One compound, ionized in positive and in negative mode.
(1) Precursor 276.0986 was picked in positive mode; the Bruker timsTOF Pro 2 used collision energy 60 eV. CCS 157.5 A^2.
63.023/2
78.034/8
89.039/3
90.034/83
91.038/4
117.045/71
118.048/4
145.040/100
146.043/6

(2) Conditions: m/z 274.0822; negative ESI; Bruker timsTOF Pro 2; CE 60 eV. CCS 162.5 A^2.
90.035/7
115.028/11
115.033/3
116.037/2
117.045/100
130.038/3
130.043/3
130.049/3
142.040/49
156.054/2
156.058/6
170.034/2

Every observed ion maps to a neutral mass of 275.0913 from 276.0986 as [M+H]+; 275.0895 from 274.0822 as [M-H]-.
Q: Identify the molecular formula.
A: C13H13N3O4
Q: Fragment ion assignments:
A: from the [M+H]+ precursor, 145.040 C8H5N2O+; 117.045 C7H5N2+
Q: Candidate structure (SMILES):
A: O=C(O)C1CN(C(=O)c2cnn3ccccc23)CCO1
